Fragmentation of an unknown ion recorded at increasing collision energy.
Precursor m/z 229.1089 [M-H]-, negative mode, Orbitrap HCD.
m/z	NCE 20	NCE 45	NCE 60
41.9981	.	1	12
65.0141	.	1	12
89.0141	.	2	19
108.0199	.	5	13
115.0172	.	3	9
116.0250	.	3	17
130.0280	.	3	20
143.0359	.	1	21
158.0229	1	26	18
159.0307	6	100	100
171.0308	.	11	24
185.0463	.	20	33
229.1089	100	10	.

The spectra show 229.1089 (C12H13N4O-) as the strongest signal at low energy, with 159.0307 (C7H3N4O-) taking its place at high energy.
- What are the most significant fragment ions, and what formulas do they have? 185.0463 C9H5N4O-, 171.0308 C8H3N4O-, 159.0307 C7H3N4O-, 158.0229 C7H2N4O-, 143.0359 C7H3N4-, 130.0280 C6H2N4-, 41.9981 CNO-
- Which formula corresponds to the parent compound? C12H14N4O
- Compound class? Organoheterocyclic compounds > Imidazopyrazines
- In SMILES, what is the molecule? C#Cc1cnc2[nH]c(=O)n(C(CC)CC)c2n1
- Name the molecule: Tirasemtiv
